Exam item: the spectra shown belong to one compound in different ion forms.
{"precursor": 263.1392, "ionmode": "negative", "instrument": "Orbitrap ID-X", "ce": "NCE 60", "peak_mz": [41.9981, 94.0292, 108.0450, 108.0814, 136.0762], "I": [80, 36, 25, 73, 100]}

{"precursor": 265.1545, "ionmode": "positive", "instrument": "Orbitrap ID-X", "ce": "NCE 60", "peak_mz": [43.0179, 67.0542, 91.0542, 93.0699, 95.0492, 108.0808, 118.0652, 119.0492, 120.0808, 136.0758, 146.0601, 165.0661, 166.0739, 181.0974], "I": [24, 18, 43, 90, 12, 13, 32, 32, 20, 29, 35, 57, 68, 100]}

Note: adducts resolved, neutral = 264.1465 from 263.1392 as [M-H]-, 264.1472 from 265.1545 as [M+H]+.
{"formula": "C14H20N2O3", "fragments": "from the [M-H]- precursor, 136.0762 C8H10NO-; 108.0814 C7H10N-; 108.0450 C6H6NO-; 94.0292 C5H4NO-; 41.9981 CNO-", "smiles": "CC(C)c1cc(C(=O)NC2(C)CCOC2)cc(=O)[nH]1"}
